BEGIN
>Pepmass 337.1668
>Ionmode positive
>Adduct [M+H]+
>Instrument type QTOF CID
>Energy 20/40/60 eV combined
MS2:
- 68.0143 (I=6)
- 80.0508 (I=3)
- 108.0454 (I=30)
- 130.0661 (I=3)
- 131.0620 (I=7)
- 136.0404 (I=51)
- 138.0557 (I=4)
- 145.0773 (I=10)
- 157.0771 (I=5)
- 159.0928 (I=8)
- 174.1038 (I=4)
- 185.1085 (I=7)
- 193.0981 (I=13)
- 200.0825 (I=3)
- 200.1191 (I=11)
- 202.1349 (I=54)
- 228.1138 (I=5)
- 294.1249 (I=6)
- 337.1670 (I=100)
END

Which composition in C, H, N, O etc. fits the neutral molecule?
C19H20N4O2
SMILES:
N#Cc1ccccc1N1CCCN(C(=O)c2conc2C2CC2)CC1
